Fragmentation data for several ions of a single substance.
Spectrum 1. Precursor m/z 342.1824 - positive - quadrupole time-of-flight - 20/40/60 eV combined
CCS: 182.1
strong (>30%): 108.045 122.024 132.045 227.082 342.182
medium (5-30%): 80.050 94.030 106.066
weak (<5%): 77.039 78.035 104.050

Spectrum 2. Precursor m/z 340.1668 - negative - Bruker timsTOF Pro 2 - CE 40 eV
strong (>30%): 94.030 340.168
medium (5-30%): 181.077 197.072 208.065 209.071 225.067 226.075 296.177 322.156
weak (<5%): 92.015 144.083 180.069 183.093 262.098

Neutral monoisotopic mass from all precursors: 341.1751 from 342.1824 as [M+H]+, 341.1741 from 340.1668 as [M-H]-.
1. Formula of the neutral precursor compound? C19H23N3O3
2. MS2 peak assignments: from the [M-H]- precursor, 226.075 C13H10N2O2-, 209.071 C13H9N2O-, 197.072 C12H9N2O-, 181.077 C12H9N2-, 94.030 C5H4NO-
3. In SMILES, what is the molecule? CC1CN(Cc2ccccc2NC(=O)c2cccnc2O)CC(C)O1
